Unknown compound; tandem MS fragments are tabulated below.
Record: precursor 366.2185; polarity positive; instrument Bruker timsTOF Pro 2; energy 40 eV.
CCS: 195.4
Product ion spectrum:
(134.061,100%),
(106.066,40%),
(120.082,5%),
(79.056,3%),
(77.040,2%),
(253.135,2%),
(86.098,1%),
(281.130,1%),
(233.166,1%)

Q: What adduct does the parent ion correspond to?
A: [M+H]+
Q: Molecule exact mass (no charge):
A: 365.2103
Q: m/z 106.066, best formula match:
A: C7H8N+
Q: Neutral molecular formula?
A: C22H27N3O2
Q: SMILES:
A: Cc1ccc(N(CC(=O)N2CCCCC2)C(=O)c2ccc(C)nc2C)cc1
